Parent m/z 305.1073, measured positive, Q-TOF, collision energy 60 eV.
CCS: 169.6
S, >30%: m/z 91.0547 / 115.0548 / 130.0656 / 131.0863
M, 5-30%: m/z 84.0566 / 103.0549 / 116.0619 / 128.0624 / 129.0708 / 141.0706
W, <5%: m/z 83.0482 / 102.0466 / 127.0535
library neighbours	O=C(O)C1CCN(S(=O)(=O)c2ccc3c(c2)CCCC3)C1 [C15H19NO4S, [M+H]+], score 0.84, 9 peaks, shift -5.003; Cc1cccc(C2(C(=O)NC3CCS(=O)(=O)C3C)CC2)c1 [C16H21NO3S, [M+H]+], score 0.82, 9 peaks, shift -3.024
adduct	[M+H]+
neutral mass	304.0994
candidate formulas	C12H10F2N8 (+1.2 ppm), C14H22ClO3P (+1.7 ppm), C14H16N4O2S (+2.1 ppm); 51 CHNOPSFCl formulas within 10 ppm
formula	C14H16N4O2S
fragments	141.0706 C11H9+, 131.0863 C10H11+, 130.0656 C9H8N+, 129.0708 C10H9+, 116.0619 C9H8+, 115.0548 C9H7+, 91.0547 C7H7+, 84.0566 C3H6N3+
smiles	Cn1nncc1S(=O)(=O)NC1C2CCc3ccccc3C21
